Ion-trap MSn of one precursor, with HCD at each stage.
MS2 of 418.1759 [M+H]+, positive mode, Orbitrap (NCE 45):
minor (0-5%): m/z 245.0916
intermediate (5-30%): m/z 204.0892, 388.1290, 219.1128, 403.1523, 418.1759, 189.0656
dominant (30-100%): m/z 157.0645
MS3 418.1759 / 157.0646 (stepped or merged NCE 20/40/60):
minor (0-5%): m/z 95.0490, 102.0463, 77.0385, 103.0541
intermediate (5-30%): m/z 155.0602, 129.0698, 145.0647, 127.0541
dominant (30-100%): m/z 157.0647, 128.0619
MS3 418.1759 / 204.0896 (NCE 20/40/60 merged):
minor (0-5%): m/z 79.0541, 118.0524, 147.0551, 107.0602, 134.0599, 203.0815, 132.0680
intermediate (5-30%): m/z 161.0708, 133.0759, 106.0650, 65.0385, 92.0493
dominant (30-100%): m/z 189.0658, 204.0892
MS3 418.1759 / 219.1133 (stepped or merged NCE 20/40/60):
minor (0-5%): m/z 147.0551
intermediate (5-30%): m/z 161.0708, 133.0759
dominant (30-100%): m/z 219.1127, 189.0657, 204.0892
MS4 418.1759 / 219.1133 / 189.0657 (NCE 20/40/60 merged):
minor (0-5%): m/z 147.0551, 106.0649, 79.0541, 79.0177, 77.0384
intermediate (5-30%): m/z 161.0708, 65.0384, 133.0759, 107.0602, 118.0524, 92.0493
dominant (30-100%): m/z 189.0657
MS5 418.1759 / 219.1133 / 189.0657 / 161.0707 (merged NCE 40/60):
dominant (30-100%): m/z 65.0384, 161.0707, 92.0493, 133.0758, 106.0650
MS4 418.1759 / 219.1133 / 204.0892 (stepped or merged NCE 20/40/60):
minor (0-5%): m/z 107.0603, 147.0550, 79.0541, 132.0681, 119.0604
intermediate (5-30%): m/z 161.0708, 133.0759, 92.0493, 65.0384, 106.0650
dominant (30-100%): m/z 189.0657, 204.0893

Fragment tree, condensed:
C24H24N3O4+, minus C13H15N3O3 gives C11H9O+
C24H24N3O4+, minus C13H12NO2 gives C11H12N2O2+
C24H24N3O4+, minus C12H9NO2 gives C12H15N2O2+, minus C2H6 gives C10H9N2O2+, minus CO gives C9H9N2O+
C24H24N3O4+, minus C12H9NO2 gives C12H15N2O2+, minus CH3 gives C11H12N2O2+
1. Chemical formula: C24H23N3O4
2. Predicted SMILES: COc1ccc(OC)c(-c2cc(C(=O)NCc3ccc(-c4ccoc4)cc3)n(C)n2)c1
